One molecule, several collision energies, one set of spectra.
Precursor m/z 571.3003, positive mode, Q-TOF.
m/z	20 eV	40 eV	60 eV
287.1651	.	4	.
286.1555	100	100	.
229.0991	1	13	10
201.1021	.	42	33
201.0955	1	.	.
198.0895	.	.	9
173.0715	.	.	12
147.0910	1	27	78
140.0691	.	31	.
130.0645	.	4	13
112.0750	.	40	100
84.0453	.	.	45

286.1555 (C16H20N3O2+) rules the low-energy spectrum, and 112.0750 (C6H10NO+) rules the high-energy one.
What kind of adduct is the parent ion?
[2M+H]+
Top-ranked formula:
C16H19N3O2
Molecular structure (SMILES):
CCc1ccccc1-c1noc(C2CC(=O)N(CC)C2)n1
